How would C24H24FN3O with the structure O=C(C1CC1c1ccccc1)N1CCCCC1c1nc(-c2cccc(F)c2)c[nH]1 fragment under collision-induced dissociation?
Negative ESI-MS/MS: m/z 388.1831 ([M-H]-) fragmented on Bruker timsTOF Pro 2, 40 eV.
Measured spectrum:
mz,intensity,formula
160.077,19,C10H10NO-
174.060,3,C10H7FN2-
200.075,6,C12H9FN2-
227.099,100,C14H12FN2-
244.126,16,C14H15FN3-
388.183,28,C24H23FN3O-
CCS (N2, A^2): 203.8
